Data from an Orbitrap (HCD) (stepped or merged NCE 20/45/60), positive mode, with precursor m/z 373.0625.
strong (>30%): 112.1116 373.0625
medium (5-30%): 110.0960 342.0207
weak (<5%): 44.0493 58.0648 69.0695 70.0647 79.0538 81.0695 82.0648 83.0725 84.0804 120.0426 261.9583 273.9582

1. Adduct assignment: [M+H]+
2. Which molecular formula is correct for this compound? C12H17IN6
3. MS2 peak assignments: 342.0207 C11H13IN5+, 112.1116 C7H14N+, 110.0960 C7H12N+, 69.0695 C5H9+, 44.0493 C2H6N+
4. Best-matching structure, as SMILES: CN1CCC(Cn2nc(I)c3c(N)ncnc32)CC1
